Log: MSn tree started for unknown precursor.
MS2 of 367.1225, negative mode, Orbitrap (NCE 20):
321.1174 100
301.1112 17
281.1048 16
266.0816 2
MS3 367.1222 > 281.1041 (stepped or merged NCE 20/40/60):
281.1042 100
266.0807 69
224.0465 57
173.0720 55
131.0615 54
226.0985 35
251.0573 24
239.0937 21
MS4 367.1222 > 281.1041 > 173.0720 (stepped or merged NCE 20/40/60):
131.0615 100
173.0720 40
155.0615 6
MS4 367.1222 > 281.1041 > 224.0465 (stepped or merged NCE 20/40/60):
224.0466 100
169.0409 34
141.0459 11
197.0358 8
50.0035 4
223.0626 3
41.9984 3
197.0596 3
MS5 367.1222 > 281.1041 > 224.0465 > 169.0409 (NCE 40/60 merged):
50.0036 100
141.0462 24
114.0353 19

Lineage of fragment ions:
C16H17F2N4O4- -(CH4F2O2)-> C15H13N4O2- -(C5H4N2O)-> C10H9N2O-
C16H17F2N4O4- -(CH4F2O2)-> C15H13N4O2- -(C3H7N)-> C12H6N3O2- -(C2HNO)-> C10H5N2O-
How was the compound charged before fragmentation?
[M+HCOO]-
Assigned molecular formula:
C15H16F2N4O2
Structure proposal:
CC(=O)Nc1cc(C(=O)Nc2cnn(C)c2C(F)F)ccc1C
